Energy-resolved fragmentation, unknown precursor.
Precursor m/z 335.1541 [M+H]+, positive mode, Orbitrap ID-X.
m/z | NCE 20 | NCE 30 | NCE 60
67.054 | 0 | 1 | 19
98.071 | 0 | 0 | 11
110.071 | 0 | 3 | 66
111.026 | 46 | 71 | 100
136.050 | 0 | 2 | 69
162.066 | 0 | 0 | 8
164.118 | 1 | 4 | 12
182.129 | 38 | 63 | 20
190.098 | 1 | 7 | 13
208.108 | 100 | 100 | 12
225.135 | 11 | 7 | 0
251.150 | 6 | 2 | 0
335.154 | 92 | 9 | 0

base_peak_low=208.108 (C10H14N3O2+); base_peak_high=111.026 (C6H7S+)
Question: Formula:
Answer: C16H22N4O2S
Question: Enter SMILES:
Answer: CC(NC(=O)Nc1cc(C2CCCOC2)nn1C)c1cccs1
